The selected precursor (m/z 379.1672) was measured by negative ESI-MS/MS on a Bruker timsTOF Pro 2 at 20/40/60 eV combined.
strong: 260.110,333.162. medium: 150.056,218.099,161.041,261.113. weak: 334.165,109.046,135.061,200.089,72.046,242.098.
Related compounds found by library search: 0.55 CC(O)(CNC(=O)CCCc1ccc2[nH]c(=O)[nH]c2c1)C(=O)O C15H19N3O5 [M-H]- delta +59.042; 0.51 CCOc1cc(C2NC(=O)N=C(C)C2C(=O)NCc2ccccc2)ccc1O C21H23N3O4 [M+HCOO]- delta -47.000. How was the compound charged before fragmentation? [M+HCOO]-. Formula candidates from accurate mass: C18H23FN2O3 (-0.8 ppm), C13H24ClFN6O (+1.7 ppm), C20H27ClO2 (-2.9 ppm), C15H24F2N2O4 (-4.2 ppm), C13H27ClN6S (-4.9 ppm); 40 CHNOPSFCl formulas within 10 ppm. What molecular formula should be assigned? C18H23FN2O3. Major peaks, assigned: 333.162 C18H22FN2O3-, 260.110 C15H15FNO2-, 218.099 C13H13FNO-, 161.041 C10H6FO-, 150.056 C8H8NO2-. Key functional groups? amide; alcohol; benzene ring; piperidine; aryl fluoride. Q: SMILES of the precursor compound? CNC(=O)CC1(O)CCCN(C(=O)CC=Cc2ccc(F)cc2)C1. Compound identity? 2-{1-[4-(4-fluorophenyl)but-3-enoyl]-3-hydroxypiperidin-3-yl}-N-methylacetamide.
